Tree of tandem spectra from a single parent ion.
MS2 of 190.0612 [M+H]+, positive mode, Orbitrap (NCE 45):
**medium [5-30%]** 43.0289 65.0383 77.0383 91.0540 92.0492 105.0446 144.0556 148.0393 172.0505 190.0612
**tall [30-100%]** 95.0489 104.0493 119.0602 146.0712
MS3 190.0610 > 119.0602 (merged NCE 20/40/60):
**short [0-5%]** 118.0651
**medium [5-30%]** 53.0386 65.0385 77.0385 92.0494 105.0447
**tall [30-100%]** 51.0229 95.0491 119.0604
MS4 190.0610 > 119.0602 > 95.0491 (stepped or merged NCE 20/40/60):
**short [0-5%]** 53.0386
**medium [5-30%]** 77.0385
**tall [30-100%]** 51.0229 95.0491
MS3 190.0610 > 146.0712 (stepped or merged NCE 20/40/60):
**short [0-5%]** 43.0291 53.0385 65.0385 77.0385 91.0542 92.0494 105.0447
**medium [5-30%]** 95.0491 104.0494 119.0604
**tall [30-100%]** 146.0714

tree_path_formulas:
C9H8N3O2+ -(CO2)-> C8H8N3+
formula: C9H7N3O2
smiles: O=C(O)c1ccc(-c2ncn[nH]2)cc1
